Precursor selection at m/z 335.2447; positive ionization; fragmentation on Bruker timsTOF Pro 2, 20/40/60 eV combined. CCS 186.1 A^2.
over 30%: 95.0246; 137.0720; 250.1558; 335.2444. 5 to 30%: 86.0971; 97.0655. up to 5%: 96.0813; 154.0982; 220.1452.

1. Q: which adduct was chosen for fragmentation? [M+H]+
2. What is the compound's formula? C18H30N4O2
3. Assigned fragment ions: 250.1558 C13H20N3O2+; 220.1452 C12H18N3O+; 137.0720 C7H9N2O+; 97.0655 C6H9O+; 96.0813 C6H10N+; 95.0246 C4H3N2O+; 86.0971 C5H12N+
4. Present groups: amide, tertiary amine, piperidine, pyrazole
5. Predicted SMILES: CCCn1cc(C(=O)NCC2(N3CCCCC3)CCOCC2)cn1
